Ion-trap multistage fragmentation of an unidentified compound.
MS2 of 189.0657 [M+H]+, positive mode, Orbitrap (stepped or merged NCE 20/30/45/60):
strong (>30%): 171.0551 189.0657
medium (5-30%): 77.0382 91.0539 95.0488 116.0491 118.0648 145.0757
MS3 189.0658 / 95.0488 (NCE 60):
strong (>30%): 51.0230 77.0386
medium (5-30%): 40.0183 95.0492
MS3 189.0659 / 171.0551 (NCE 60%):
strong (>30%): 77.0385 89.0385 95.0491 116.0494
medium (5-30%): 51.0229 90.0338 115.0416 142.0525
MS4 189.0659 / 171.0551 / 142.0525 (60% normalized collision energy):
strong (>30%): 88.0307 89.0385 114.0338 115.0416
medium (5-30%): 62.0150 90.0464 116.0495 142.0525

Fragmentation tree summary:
C10H9N2O2+, minus H2O gives C10H7N2O+, minus CHO gives C9H6N2+
formula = C10H8N2O2
class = Organoheterocyclic compounds > Azoles
smiles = O=C(O)c1ccnn1-c1ccccc1
name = 1-phenyl-1H-pyrazole-5-carboxylic acid
